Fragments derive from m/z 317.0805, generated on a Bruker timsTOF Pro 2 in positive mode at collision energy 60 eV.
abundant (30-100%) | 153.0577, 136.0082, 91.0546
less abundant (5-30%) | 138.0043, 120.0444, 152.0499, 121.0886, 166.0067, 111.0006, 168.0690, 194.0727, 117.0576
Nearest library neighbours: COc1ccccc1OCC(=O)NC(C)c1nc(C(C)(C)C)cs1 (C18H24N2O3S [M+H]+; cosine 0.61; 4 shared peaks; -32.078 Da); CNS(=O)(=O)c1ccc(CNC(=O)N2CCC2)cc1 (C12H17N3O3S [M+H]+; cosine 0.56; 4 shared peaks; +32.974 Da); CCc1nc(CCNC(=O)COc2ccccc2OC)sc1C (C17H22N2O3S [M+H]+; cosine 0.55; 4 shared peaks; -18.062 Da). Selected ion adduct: [M+H]+. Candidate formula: C15H13ClN4O2. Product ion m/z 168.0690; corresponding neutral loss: C4H6ClN2O2. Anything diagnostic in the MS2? 91.0546 = benzyl/tropylium. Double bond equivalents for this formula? 11. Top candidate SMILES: n1c(C(NC(=O)c2ccc[nH]2)c2ccc(Cl)cc2)noc1C.
